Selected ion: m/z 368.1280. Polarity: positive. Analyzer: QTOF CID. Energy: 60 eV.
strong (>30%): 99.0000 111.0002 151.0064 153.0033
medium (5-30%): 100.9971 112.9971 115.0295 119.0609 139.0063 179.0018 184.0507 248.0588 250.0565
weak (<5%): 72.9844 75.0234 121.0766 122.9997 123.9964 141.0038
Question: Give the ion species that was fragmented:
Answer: [M+H]+
Question: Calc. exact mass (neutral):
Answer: 367.1200
Question: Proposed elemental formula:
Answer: C19H18ClN5O
Question: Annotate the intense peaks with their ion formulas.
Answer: 248.0588 C12H11ClN3O+; 119.0609 C7H7N2+; 111.0002 C6H4Cl+
Question: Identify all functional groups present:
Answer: amide, benzene ring, pyridine, aryl chloride
Question: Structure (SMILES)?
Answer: C1Cc2cnccc2N1C(=O)c1nc(CCC)n(-c2ccccc2Cl)n1
Question: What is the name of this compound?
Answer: 1-(2-chlorophenyl)-5-propyl-3-{1H,2H,3H-pyrrolo[3,2-c]pyridine-1-carbonyl}-1H-1,2,4-triazole
